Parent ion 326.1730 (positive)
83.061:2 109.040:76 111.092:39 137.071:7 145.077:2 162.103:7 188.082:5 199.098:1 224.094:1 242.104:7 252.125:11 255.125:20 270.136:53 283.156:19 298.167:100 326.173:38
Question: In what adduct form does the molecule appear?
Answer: [M+H]+
Question: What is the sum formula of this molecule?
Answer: C16H19N7O
Question: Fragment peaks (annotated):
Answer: 137.071 C7H9N2O+, 111.092 C6H11N2+, 109.040 C5H5N2O+
Question: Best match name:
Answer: 1-ethyl-N-[3-(1-ethyl-1H-1,2,3,4-tetrazol-5-yl)phenyl]-3-methyl-1H-pyrazole-5-carboxamide
Question: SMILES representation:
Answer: CCn1nc(C)cc1C(=O)Nc1cccc(-c2nnnn2CC)c1
Question: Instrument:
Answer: Bruker timsTOF Pro 2
Question: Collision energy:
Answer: 20 eV
Question: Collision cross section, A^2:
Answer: 177.9
